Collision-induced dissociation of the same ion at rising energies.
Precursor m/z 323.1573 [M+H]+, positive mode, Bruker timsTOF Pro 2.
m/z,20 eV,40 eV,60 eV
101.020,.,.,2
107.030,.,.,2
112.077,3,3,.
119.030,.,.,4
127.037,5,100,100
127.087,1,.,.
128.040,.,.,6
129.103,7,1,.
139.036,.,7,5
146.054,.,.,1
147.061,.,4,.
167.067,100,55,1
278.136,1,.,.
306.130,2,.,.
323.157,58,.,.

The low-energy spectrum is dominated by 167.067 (C10H9F2+), the high-energy spectrum by 127.037 (C7H5F2+).
Question: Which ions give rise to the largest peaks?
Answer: 167.067 C10H9F2+, 127.037 C7H5F2+
Question: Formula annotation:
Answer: C17H20F2N2O2
Question: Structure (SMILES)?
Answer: CC1CN(C(=O)C2(c3c(F)cccc3F)CCC2)CC1C(N)=O
